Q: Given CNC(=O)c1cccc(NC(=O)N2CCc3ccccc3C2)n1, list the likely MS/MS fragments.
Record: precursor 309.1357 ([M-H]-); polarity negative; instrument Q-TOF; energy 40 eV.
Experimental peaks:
strong (30-100%) | 91.0303, 93.0462, 119.0253
medium (5-30%) | 130.0663, 150.0678, 176.0463
weak (0-5%) | 252.1142
